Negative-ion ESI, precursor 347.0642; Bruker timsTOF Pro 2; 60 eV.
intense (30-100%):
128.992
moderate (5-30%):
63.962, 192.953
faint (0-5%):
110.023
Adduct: [M-H]-
Formula: C14H18ClFN2O3S
Smiles: O=C(CNS(=O)(=O)c1ccc(F)c(Cl)c1)N1CCCCCC1
Name: N-[2-(azepan-1-yl)-2-oxoethyl]-3-chloro-4-fluorobenzene-1-sulfonamide
